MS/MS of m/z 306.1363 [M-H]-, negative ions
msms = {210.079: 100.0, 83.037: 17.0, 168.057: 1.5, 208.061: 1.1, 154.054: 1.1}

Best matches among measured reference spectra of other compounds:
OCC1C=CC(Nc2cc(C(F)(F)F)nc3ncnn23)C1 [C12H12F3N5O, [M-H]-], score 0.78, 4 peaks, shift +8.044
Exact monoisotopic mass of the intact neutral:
307.1433
What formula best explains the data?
C17H17N5O
Fragment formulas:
210.079 C11H8N5-
What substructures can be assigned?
alcohol, benzene ring, pyrimidine
Candidate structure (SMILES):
OCC1C=CC(Nc2cc(-c3ccccc3)nc3ncnn23)C1
MS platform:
Bruker timsTOF Pro 2
Which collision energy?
40 eV
Collision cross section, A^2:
177.7
